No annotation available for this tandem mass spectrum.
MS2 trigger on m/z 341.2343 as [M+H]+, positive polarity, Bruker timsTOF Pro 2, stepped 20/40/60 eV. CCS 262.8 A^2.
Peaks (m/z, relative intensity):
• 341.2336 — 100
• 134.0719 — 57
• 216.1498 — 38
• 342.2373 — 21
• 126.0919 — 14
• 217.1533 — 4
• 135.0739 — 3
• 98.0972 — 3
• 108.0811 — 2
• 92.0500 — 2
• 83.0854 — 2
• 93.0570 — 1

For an [M+H]+ ion, the uncharged species has mass 341.2343 - 1.0073 = 340.2270 Da.
20 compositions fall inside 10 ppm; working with C20H28N4O (+2.1 ppm; RDBE 9).
Product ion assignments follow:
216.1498 C13H18N3+, loss of C7H11NO
134.0719 C7H8N3+, loss of C13H21NO
126.0919 C7H12NO+, loss of C13H17N3
Assign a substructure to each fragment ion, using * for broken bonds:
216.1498 *Nc1nc2ccccc2n1C1CCCCC1
134.0719 *Nc1nc2ccccc2n1*
126.0919 *C(=O)C1CCNC(C)C1
Output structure CC1CC(C(=O)Nc2nc3ccccc3n2C2CCCCC2)CCN1, formula C20H28N4O.
